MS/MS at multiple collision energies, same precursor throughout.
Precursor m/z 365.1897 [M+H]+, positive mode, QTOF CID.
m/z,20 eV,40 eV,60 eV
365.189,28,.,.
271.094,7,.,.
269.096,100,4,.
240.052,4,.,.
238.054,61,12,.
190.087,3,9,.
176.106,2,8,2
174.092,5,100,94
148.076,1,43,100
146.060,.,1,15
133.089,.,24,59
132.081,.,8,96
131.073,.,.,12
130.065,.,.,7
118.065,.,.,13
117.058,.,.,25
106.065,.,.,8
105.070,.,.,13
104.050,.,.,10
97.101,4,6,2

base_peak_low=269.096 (C12H17N2O3S+); base_peak_high=148.076 (C9H10NO+)
- Major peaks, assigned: 269.096 C12H17N2O3S+, 238.054 C11H12NO3S+, 174.092 C11H12NO+, 148.076 C9H10NO+, 146.060 C9H8NO+, 133.089 C9H11N+, 132.081 C9H10N+, 131.073 C9H9N+
- Chemical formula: C19H28N2O3S
- Assigned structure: CC(=O)N1CCCc2cc(S(=O)(=O)N(C)C3CCC(C)CC3)ccc21
